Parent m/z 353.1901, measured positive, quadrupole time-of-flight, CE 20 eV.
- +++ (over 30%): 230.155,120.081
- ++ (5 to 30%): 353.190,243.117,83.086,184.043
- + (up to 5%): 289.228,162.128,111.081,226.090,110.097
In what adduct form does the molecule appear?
[M+H]+
What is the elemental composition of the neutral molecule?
C18H28N2O3S
Deduced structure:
CC(C)NS(=O)(=O)Cc1ccccc1CNC(=O)C1CCCCC1
